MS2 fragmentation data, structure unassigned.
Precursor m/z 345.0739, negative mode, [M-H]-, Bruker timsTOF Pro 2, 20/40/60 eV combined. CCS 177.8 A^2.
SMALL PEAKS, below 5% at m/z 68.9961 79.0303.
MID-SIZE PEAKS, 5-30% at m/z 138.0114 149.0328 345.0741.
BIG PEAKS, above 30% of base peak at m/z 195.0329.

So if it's [M-H]-, the molecule itself is 345.0739 + 1.0073 = 346.0812 Da.
Of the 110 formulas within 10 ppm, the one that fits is C14H14ClF3N4O (+1.0 ppm, RDBE 8).
Fragment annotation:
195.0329 C9H8ClN2O-, loss of C5H5F3N2
149.0328 C5H4F3N2-, loss of C9H9ClN2O
138.0114 C7H5ClN-, loss of C7H8F3N3O
79.0303 C4H3N2-, loss of C10H10ClF3N2O
This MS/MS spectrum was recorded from CNC(=O)c1ccc(Cl)c(NCc2cc(C(F)(F)F)nn2C)c1, which has the formula C14H14ClF3N4O.
